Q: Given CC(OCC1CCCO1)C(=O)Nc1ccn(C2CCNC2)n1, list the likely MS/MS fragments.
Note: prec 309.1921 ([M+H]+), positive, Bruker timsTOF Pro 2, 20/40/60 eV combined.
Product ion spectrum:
strong (>30%): 309.1931 [C15H25N4O3+]
medium (5-30%): 85.0650 [C5H9O+] 153.1141 [C7H13N4+] 70.0655 [C4H8N+] 179.1299 [C9H15N4+] 96.0810 [C6H10N+] 110.0717 [C5H8N3+]
weak (<5%): 173.0714 [C10H9N2O+] 131.0604 207.1241 [C10H15N4O+] 129.0912 [C7H13O2+] 84.0553 [C3H6N3+] 84.0814 [C5H10N+] 67.0546 [C5H7+] 225.1354 [C10H17N4O2+]
